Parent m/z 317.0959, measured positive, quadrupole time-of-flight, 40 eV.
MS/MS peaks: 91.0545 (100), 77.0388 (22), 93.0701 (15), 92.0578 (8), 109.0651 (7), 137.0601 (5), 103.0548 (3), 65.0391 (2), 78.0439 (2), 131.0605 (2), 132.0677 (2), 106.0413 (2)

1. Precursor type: [M+H]+
2. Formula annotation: C16H16N2O3S
3. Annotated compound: 1-(2-methoxy-5-methylbenzenesulfonyl)-2-methyl-1H-1,3-benzodiazole
4. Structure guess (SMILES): COc1ccc(C)cc1S(=O)(=O)n1c(C)nc2ccccc21
